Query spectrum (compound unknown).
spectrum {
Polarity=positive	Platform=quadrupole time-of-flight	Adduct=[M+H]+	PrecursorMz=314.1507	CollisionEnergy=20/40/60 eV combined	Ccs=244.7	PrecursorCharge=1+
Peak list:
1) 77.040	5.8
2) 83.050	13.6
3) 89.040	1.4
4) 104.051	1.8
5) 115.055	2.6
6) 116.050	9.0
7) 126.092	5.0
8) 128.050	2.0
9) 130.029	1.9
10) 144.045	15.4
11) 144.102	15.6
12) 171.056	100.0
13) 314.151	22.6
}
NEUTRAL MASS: 313.1426
PRECURSOR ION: C17H20N3O3+
FRAGMENTS: 171.056 C10H7N2O+; 144.102 C7H14NO2+; 116.050 C8H6N+; 83.050 C5H7O+; 77.040 C6H5+
DIAGNOSTIC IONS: 77.040 = phenyl
FORMULA: C17H19N3O3
RDBE: 10
GROUPS: amide; benzene ring; morpholine; pyrazole
SMILES: O=C(c1c[nH]nc1-c1ccccc1)N1CCOC2(CCOC2)C1
